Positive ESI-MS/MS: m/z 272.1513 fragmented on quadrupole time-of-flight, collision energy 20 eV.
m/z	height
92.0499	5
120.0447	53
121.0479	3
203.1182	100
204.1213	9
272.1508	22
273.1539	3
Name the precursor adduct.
[M+H]+
Monoisotopic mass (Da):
271.1433
From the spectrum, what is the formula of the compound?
C14H17N5O
Which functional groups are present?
amide, pyridine, piperidine
Enter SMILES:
Cc1cncc(C(=O)N2CCCC(n3ccnn3)C2)c1
What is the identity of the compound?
3-methyl-5-[3-(1H-1,2,3-triazol-1-yl)piperidine-1-carbonyl]pyridine
